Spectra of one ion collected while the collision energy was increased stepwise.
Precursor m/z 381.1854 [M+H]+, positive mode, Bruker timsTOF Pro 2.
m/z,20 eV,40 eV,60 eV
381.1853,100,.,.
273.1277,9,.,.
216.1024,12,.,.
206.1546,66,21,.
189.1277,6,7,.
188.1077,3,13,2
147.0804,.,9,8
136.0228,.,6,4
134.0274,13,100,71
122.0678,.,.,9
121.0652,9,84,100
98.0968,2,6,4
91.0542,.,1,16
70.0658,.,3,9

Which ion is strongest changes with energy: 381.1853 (C19H29N2O4S+) at the low end, 121.0652 (C8H9O+) at the high end.
List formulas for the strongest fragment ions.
216.1024 C13H14NO2+; 206.1546 C13H20NO+; 188.1077 C12H14NO+; 134.0274 C4H8NO2S+; 121.0652 C8H9O+; 91.0542 C7H7+
Give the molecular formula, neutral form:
C19H28N2O4S
Q: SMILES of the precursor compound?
COc1ccc(C2CCCCCN2C(=O)CCN2CCCS2(=O)=O)cc1
